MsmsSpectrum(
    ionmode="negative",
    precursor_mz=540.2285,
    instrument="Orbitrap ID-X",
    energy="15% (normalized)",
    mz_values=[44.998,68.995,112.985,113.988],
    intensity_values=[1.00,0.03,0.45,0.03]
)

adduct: [M+HCOO]-
formula: C26H33N5O3S
smiles: CC1CCN(S(=O)(=O)c2ccc3c(ccn3CCC(=O)N3CCN(c4ccccn4)CC3)c2)CC1
name: 3-{5-[(4-METHYLPIPERIDIN-1-YL)SULFONYL]-1H-INDOL-1-YL}-1-[4-(PYRIDIN-2-YL)PIPERAZIN-1-YL]PROPAN-1-ONE
